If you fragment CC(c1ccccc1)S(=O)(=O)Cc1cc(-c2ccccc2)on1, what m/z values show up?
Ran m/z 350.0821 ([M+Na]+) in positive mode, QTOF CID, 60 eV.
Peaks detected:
105.0703:999 77.0387:143 79.0538:127 103.0546:119 195.0132:46 165.0201:44 79.0605:35 167.0187:25
